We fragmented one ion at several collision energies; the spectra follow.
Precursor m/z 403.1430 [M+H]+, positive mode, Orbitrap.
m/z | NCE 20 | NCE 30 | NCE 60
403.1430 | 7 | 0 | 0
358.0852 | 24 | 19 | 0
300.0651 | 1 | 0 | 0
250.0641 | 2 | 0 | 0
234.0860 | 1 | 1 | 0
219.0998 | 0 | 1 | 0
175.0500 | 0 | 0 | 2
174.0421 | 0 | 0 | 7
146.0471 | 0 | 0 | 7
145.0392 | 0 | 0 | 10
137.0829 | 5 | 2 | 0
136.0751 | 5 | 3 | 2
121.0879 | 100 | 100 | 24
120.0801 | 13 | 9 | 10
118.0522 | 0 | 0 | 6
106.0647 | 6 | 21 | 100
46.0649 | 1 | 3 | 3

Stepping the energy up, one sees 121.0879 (C8H11N+) lose its lead to 106.0647 (C7H8N+).
fragments: 358.0852 C17H16N3O4S+, 121.0879 C8H11N+, 120.0801 C8H10N+, 106.0647 C7H8N+
formula: C19H22N4O4S
name: 5-{4-[ETHYL(PHENYL)SULFAMOYL]-5-METHYLFURAN-2-YL}-N,N-DIMETHYL-1H-PYRAZOLE-4-CARBOXAMIDE
smiles: c1(C(=O)N(C)C)cn[nH]c1-c1cc(S(=O)(=O)N(CC)c2ccccc2)c(C)o1
